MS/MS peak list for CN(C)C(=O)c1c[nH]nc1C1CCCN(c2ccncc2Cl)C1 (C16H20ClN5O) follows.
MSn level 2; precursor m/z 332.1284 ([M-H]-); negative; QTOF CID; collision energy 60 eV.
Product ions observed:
91.030  100 "C5H3N2-"; 108.033  93; 127.007  90 "C5H4ClN2-"
133.041  76 "C7H5N2O-"; 164.083  41 "C8H10N3O-"; 136.052  38 "C6H6N3O-"
148.051  37 "C7H6N3O-"; 80.038  23 "C4H4N2-"
